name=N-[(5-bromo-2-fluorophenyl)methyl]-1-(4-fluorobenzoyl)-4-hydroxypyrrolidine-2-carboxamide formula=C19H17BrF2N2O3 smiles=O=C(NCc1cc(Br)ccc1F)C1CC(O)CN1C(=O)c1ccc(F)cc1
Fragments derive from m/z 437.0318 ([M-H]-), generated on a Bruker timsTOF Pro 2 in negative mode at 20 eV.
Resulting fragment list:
strong (>30%): 180.0465 437.0307
medium (5-30%): 78.9183 138.0357 179.9452 215.0641 235.9698 235.9746
weak (<5%): 184.9582 208.0876 215.0572 235.9842 417.0194
Ion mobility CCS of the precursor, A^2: 193.1
